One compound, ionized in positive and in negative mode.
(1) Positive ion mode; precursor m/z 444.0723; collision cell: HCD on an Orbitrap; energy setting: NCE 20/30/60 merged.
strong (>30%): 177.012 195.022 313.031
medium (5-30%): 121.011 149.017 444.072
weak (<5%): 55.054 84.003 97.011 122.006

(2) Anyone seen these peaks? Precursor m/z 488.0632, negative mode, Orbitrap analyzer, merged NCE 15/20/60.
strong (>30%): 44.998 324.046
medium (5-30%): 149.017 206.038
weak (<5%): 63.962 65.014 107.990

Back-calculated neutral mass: 443.0650 from 444.0723 as [M+H]+; 443.0650 from 488.0632 as [M+HCOO]-.
Question: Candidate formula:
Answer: C17H21N3O5S3
Question: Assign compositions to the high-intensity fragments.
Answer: from the [M+H]+ precursor, 195.022 C8H7N2O2S+; 177.012 C8H5N2OS+; 149.017 C7H5N2S+; 84.003 C4H4S+
Question: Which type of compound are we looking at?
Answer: Organic acids and derivatives > Carboxylic acids and derivatives > Carboxylic acid derivatives
Question: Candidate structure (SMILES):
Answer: CN(C(=O)c1cc(-c2cccs2)n(C2CCS(=O)(=O)C2)n1)C1CCS(=O)(=O)C1
